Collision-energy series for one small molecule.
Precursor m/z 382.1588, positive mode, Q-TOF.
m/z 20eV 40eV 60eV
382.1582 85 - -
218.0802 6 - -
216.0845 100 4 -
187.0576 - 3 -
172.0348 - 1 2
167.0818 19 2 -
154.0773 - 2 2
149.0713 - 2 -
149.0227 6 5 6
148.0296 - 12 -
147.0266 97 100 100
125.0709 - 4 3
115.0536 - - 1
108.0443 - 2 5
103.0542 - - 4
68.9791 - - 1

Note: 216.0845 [C13H14NS+] is the top peak at low CE, replaced by 147.0266 [C9H7S+] once the energy is high.
{"adduct": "[M+H]+", "formula": "C21H23N3O2S", "smiles": "CC(=O)NCc1cc(OC2CCN(Cc3cc4ccccc4s3)C2)ccn1"}
